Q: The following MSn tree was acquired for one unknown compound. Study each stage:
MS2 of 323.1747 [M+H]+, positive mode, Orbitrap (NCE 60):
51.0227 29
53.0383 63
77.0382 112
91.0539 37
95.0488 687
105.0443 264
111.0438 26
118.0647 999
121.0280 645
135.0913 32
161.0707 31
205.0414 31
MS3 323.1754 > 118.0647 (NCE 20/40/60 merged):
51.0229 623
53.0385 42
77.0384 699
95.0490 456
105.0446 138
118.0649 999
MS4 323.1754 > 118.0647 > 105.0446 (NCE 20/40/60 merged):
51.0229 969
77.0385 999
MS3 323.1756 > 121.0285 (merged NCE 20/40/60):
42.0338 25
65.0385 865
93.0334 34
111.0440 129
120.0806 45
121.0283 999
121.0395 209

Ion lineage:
C20H23N2O2+ -(C12H15NO2)-> C8H8N+
C20H23N2O2+ -(C13H18N2)-> C7H5O2+
Q: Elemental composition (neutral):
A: C20H22N2O2
Q: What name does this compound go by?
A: 4-(cyclopentyloxy)-N'-(1-phenylethylidene)benzohydrazide
Q: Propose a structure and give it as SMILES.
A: CC(=NNC(=O)c1ccc(OC2CCCC2)cc1)c1ccccc1
